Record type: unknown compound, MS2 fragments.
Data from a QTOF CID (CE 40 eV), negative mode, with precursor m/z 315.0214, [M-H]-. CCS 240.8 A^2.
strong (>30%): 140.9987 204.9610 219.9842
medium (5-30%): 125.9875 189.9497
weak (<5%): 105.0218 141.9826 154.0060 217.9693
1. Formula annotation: C12H13ClN2O4S
2. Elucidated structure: COc1ccc(S(=O)(=O)NCCc2cnoc2)cc1Cl
3. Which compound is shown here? 3-chloro-4-methoxy-N-[2-(1,2-oxazol-4-yl)ethyl]benzene-1-sulfonamide
